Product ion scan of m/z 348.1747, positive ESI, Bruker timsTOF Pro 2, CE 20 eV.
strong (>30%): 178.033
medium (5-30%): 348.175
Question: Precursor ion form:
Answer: [M+H]+
Question: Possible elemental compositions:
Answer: C18H25N3O2S (+1.9 ppm), C15H29ClF3NS (+3.7 ppm), C13H26ClN7S (+4.4 ppm), C11H25F3N5O2P (-6.8 ppm); 51 CHNOPSFCl formulas within 10 ppm
Question: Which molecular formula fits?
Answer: C18H25N3O2S
Question: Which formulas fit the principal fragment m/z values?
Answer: 178.033 C9H8NOS+
Question: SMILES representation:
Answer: Cn1c(=O)sc2cc(CNCCC(=O)NC3CCCCC3)ccc21
Question: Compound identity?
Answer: N-cyclohexyl-3-{[(3-methyl-2-oxo-2,3-dihydro-1,3-benzothiazol-6-yl)methyl]amino}propanamide
